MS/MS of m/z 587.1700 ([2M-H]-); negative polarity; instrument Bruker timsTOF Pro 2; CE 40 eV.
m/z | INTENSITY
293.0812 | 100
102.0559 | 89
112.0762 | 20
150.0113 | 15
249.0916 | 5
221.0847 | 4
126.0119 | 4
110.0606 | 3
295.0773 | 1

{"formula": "C13H15ClN4O2", "smiles": "CC(C(=O)O)N(C)Cc1cn(-c2ccc(Cl)cc2)nn1", "name": "2-({[1-(4-chlorophenyl)-1H-1,2,3-triazol-4-yl]methyl}(methyl)amino)propanoic acid"}
